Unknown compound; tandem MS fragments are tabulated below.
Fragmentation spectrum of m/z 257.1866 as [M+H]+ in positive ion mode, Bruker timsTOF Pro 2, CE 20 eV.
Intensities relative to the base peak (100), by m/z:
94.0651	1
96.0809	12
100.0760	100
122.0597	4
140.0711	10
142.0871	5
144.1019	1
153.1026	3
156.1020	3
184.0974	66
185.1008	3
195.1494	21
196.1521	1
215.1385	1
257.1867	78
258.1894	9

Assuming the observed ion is [M+H]+, M is 257.1866 - 1.0073 = 256.1793 Da.
Against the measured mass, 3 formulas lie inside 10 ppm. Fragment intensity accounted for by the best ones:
C13H24N2O3 +2.5 ppm, 93%
C11H21FN6 -7.2 ppm, 16%
C13H24F4 -8.2 ppm, 0%
m/z 140.0711: C7H10NO2+ (C13H24N2O3); unassigned (C11H21FN6).
The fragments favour C13H24N2O3 (+2.5 ppm; RDBE 3).
The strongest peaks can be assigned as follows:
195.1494 C11H19N2O+, loss of C2H6O2
184.0974 C9H14NO3+, loss of C4H11N
156.1020 C8H14NO2+, loss of C5H11NO
142.0871 C7H12NO2+, loss of C6H13NO
140.0711 C7H10NO2+, loss of C6H15NO
122.0597 C7H8NO+, loss of C6H17NO2
100.0760 C5H10NO+, loss of C8H15NO2
96.0809 C6H10N+, loss of C7H15NO3
Record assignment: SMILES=CC(C)N(C)C(=O)N1CCC2(CC1)COCCO2; formula=C13H24N2O3
